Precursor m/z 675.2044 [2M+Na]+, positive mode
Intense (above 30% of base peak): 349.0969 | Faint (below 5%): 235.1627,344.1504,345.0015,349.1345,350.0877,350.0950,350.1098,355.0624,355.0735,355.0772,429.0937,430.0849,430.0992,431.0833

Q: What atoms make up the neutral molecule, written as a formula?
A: C15H16F2N2O4
Q: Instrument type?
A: Bruker timsTOF Pro 2
Q: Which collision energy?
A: 20 eV
Q: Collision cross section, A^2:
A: 238.2
